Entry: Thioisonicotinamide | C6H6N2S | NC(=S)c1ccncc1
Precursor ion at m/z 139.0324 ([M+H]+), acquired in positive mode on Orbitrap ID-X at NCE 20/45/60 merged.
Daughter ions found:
strong (>30%): 139.032 79.041 112.021
medium (5-30%): 106.052 105.045 80.049
weak (<5%): 68.049
